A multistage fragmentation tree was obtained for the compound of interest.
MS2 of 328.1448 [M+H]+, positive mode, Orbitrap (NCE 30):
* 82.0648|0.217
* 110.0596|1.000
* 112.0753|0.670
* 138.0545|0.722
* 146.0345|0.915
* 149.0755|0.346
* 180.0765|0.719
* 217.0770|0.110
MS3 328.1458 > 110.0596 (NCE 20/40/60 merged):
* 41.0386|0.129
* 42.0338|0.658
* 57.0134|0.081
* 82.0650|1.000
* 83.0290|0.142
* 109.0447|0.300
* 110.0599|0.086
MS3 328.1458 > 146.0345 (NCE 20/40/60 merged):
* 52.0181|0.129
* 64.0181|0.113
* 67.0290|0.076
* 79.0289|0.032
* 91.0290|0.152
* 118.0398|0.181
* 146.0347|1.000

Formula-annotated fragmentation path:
C18H19FN3O2+ -(C12H11FN2O)-> C6H8NO+
C18H19FN3O2+ -(C11H15FO)-> C7H4N3O+
FORMULA	C18H18FN3O2
SMILES	CCc1nc(C)c(-c2nc(C3(c4cc(F)ccc4C)CC3)no2)o1
